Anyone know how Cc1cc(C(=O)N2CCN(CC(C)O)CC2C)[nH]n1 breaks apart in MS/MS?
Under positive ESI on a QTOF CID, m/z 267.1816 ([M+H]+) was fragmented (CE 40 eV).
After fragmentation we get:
|| ProductMz || I || label ||
|| 109.040 || 1.00 || C5H5N2O+ ||
|| 108.056 || 0.28 || C5H6N3+ ||
|| 152.082 || 0.18 || C7H10N3O+ ||
|| 192.113 || 0.06 || C10H14N3O+ ||
|| 98.096 || 0.05 || C6H12N+ ||
|| 84.081 || 0.04 || C5H10N+ ||
|| 159.149 || 0.03 || C8H19N2O+ ||
|| 126.114 || 0.02 || C7H14N2+ ||
Collision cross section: 164.9
